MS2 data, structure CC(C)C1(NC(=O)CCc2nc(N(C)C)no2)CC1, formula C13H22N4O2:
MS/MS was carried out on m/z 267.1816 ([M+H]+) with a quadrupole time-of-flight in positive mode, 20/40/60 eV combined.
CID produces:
168.0775 = 100 [C7H10N3O2+];
100.1124 = 42 [C6H14N+];
125.0367 = 21;
182.1180 = 18;
83.0857 = 6 [C6H11+];
100.0393 = 6;
140.0822 = 4 [C6H10N3O+];
86.0711 = 4 [C3H8N3+];
267.1807 = 3 [C13H23N4O2+];
97.0397 = 3 [C4H5N2O+];
126.0547 = 2
CCS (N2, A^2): 164.8
